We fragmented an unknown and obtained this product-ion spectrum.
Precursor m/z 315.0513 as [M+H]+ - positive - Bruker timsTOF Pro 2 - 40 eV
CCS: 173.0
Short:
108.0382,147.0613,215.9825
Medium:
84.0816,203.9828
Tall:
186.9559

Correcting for [M+H]+, the parent compound comes out at 315.0513 - 1.0073 = 314.0440 Da.
Elemental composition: C13H16BrFN2O, +3.2 ppm, RDBE 6.
Key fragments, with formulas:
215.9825 C8H8BrFN+, loss of C5H9NO
203.9828 C7H8BrFN+, loss of C6H9NO
186.9559 C7H5BrF+, loss of C6H12N2O
84.0816 C5H10N+, loss of C8H7BrFNO
Spectrum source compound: O=C(CNCC1CC1)NCc1cc(F)cc(Br)c1, C13H16BrFN2O.
